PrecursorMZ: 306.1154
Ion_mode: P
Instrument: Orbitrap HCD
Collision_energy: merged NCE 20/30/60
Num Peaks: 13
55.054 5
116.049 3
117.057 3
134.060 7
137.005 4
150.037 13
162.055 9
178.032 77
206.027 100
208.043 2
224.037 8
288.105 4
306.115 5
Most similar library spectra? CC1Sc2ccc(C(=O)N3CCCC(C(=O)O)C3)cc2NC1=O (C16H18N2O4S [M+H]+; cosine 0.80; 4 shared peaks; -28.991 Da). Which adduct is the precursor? [M+H]+. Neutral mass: 305.1086. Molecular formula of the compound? C16H19NO3S. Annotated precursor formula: C16H20NO3S+. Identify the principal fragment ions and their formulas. 206.027 C10H8NO2S+; 178.032 C9H8NOS+; 162.055 C9H8NO2+. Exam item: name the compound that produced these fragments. 3-(cyclohexylsulfinyl)-4-hydroxy-1-methyl-2(1H)-quinolinone. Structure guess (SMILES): Cn1c(=O)c([S+]([O-])C2CCCCC2)c(O)c2ccccc21.
